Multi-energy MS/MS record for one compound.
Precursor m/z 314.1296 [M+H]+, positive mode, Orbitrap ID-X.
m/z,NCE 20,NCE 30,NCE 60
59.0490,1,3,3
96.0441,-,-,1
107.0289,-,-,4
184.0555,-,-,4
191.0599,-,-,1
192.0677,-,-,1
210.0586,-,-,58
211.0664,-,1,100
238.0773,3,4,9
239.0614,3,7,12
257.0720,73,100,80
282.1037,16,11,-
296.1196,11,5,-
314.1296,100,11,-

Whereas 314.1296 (C17H17FN3O2+) is the most intense fragment under gentle conditions, 211.0664 (C13H8FN2+) prevails under harsh ones.
Question: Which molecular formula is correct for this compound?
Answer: C17H16FN3O2
Question: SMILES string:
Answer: c1(-c2c(C(=O)NCCOC)nc3ccccn23)ccc(F)cc1
